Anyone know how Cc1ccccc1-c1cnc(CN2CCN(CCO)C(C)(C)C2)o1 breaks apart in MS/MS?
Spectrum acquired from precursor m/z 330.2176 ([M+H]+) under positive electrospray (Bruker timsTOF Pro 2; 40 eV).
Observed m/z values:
Abundant, over 30%: 117.070 171.150 172.076
Less abundant, 5 to 30%: 70.065 88.076 98.096 112.112 115.055
Collision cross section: 187.3
